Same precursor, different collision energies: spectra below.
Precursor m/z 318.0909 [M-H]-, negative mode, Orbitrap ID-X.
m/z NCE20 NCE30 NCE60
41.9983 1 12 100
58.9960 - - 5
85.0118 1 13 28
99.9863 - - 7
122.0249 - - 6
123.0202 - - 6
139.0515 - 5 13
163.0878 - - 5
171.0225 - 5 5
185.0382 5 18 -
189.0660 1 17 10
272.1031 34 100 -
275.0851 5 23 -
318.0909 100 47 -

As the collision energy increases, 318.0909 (C15H16N3O3S-) gives way to 41.9983 (CNO-) as the dominant ion.
Fragments	275.0851 C14H15N2O2S-; 272.1031 C14H14N3O3-; 189.0660 C10H9N2O2-; 185.0382 C7H9N2O2S-; 139.0515 C6H7N2O2-; 85.0118 C4H5S-; 41.9983 CNO-
Formula	C15H17N3O3S
Smiles	O=C(CN1C(=O)NC2(CCSC2)C1=O)NCc1ccccc1
